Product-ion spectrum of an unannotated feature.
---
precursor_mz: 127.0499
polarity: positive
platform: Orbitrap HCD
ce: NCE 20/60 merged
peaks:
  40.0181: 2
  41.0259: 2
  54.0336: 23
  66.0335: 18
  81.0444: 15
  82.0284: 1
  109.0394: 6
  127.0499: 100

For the [M+H]+ case the neutral comes to 127.0499 - 1.0073 = 126.0426 Da.
A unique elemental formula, C5H6N2O2, is obtained at 5 ppm (-2.4 ppm; RDBE 4).
Candidate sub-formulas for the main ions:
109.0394 C5H5N2O+, loss of water (H2O)
81.0444 C4H5N2+, loss of formic acid (or H2O + CO) (CH2O2)
66.0335 C4H4N+, loss of CH3NO2
Substructure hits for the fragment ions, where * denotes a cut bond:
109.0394 *C(=O)c1cnc(C)[nH]1
81.0444 *c1cnc(C)[nH]1
NP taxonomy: Alkaloids; Histidine alkaloids; Imidazole alkaloids
Documented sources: Pelomonas puraquae
Which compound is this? 2-Methyl-1H-imidazole-4-carboxylic acid, C5H6N2O2, SMILES c1(C)ncc(C(=O)O)[nH]1.
